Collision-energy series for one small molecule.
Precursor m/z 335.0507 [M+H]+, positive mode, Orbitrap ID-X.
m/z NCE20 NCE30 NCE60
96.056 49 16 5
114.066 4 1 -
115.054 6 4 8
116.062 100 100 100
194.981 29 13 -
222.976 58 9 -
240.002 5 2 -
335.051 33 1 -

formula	C14H15BrN4O
smiles	c1n[nH]c(C(C)NC(=O)C2(c3cccc(Br)c3)CC2)n1
